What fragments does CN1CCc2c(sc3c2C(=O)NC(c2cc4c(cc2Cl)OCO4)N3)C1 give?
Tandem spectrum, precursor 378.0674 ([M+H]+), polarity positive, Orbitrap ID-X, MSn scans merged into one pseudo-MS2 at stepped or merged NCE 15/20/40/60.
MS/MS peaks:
> 44.050,6 (C2H6N+)
> 65.038,4
> 152.016,8 (C7H6NOS+)
> 164.050,5
> 173.015,4
> 184.016,19 (C8H7ClNO2+)
> 196.021,5
> 197.029,4
> 210.055,4
> 222.055,8
> 224.016,4
> 241.031,3
> 254.027,3 (C14H8NO2S+)
> 255.035,6
> 274.992,6 (C14H8ClO2S+)
> 282.022,18 (C15H8NO3S+)
> 283.030,3
> 317.999,27 (C15H9ClNO3S+)
> 335.025,100 (C15H12ClN2O3S+)
> 378.067,14 (C17H17ClN3O3S+)
